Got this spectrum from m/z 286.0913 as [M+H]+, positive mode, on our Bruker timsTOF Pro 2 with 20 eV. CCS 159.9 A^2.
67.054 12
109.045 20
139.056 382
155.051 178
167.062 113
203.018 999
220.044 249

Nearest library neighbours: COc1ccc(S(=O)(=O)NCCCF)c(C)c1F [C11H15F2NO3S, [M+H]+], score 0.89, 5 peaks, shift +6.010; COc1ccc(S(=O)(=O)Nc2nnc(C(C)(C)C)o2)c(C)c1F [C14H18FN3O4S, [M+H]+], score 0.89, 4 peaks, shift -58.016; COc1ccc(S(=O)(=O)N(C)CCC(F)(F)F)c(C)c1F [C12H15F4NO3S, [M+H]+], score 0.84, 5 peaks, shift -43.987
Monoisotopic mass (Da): 285.0835
What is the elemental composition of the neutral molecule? C13H16FNO3S
Which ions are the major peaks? 220.044 C8H11FNO3S+, 203.018 C8H8FO3S+, 139.056 C8H8FO+
Any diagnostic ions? 109.045 = fluorobenzyl
Groups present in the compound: methoxy, sulfonamide, benzene ring, aryl fluoride
What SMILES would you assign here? COc1ccc(S(=O)(=O)NC2CC=CC2)c(C)c1F
